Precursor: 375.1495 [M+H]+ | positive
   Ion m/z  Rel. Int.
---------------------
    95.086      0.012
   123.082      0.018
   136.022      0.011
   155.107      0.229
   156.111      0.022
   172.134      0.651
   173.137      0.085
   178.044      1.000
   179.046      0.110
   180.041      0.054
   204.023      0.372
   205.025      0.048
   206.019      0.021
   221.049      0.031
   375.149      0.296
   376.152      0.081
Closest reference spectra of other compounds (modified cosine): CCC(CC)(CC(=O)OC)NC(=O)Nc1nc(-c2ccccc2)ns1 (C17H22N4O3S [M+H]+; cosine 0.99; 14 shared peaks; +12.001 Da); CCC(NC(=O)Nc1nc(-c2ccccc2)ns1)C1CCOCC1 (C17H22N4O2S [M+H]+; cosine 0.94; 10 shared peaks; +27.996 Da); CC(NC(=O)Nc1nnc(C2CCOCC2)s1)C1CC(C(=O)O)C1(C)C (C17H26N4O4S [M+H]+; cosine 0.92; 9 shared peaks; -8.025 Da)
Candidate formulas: C15H29ClFO5P (-0.8 ppm), C18H22N4O3S (+2.6 ppm), C15H21ClF2N6O (-3.0 ppm), C20H23ClN2O3 (+6.7 ppm), C16H21F3N4OS (+9.1 ppm); 102 CHNOPSFCl formulas within 10 ppm
Neutral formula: C18H22N4O3S
Annotate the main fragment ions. 221.049 C9H9N4OS+; 204.023 C9H6N3OS+; 178.044 C8H8N3S+; 172.134 C9H18NO2+; 155.107 C9H15O2+
Interpret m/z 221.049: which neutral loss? C9H14O2
What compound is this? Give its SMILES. COC(=O)CC1(NC(=O)Nc2nc(-c3ccccc3)ns2)CCCCC1
Which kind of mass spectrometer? Bruker timsTOF Pro 2
CE: 20 eV
Collision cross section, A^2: 192.0
